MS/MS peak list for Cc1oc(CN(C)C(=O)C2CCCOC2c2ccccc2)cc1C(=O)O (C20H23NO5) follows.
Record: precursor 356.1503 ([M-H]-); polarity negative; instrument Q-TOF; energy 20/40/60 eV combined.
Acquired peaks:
Ion m/z  INTENSITY  annotation
356.151  0.62  C20H22NO5-
312.161  1.00  C19H22NO3-
258.115  0.28  C15H16NO3-
218.118  0.11  C13H16NO2-
124.077  0.78  C7H10NO-
CCS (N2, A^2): 192.7
